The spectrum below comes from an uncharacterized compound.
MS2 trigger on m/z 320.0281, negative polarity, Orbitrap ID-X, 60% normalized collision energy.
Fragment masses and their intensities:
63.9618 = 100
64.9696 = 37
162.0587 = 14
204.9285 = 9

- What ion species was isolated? [M-H]-
- Neutral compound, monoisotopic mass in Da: 321.0357
- formula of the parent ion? C13H16Cl2NO2S-
- What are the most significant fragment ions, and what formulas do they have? 204.9285 C7H3Cl2OS-; 162.0587 C6H12NO2S-; 64.9696 HO2S-; 63.9618 O2S-
- m/z 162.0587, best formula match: C6H12NO2S-
- Which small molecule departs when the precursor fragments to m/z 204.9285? C6H13NO
- Determine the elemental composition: C13H17Cl2NO2S
- Hydrogen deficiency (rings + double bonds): 5
- Does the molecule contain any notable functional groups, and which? sulfonamide, benzene ring, aryl chloride
- Inferred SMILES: Cc1cc(Cl)c(Cl)cc1S(=O)(=O)NC1CCCCC1
